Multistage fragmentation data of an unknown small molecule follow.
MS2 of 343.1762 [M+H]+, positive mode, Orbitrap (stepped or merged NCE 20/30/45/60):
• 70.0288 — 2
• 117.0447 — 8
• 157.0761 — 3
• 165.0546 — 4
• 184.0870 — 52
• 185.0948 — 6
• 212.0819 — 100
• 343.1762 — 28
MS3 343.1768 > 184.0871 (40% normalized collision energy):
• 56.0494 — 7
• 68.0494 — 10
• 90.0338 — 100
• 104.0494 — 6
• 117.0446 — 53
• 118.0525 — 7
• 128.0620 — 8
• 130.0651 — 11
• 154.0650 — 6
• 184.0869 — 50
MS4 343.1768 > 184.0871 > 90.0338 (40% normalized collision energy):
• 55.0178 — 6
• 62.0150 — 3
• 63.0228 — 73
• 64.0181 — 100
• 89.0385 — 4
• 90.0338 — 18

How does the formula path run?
C18H23N4O3+ -(C7H13NO3)-> C11H10N3+ -(C5H6N2)-> C6H4N+
1. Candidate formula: C18H22N4O3
2. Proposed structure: O=C(c1ccc(-c2n[nH]c(C3CC3)n2)cc1)N1CCOCC1CCO
